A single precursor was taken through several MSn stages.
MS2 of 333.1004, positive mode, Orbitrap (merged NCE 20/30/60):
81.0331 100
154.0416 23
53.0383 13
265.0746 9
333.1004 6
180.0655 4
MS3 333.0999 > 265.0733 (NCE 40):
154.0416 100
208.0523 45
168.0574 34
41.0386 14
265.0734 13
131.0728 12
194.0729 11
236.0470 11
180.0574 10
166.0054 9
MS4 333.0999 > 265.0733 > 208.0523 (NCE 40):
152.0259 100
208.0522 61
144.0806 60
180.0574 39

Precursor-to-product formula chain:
C17H18ClN2O3+ -(C4H4O)-> C13H14ClN2O2+ -(C2H3NO)-> C11H11ClNO+
How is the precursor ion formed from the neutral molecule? [M+H]+
MolecularFormula: C17H17ClN2O3
Tentative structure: c1cc(N2CC(C(=O)NCc3ccco3)CC2=O)cc(Cl)c1C
